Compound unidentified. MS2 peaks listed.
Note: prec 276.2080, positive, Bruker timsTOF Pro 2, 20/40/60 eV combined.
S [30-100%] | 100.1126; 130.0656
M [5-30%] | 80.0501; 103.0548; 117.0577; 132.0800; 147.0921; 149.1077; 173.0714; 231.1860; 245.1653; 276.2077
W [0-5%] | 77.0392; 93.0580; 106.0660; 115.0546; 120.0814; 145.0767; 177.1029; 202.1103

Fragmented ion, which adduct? [M+H]+
Give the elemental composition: C16H25N3O
SMILES: CNC(CC(C)C)C(=O)NC(c1ccncc1)C1CC1
